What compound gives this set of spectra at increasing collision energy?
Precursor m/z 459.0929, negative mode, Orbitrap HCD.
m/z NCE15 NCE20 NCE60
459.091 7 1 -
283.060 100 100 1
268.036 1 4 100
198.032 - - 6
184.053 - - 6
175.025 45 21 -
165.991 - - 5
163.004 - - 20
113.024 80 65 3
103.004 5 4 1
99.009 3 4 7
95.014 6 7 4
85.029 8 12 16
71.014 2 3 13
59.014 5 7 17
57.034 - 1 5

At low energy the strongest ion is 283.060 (C16H11O5-), but at high energy 268.036 (C15H8O5-) outgrows it.
1. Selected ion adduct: [M-H]-
2. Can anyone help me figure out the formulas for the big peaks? 283.060 C16H11O5-; 268.036 C15H8O5-; 175.025 C6H7O6-; 113.024 C5H5O3-; 85.029 C4H5O2-; 71.014 C3H3O2-; 59.014 C2H3O2-
3. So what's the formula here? C22H20O11
4. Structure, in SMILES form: COc1c(OC2OC(C(=O)O)C(O)C(O)C2O)cc(O)c2c(=O)cc(-c3ccccc3)oc12
5. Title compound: Wogonoside
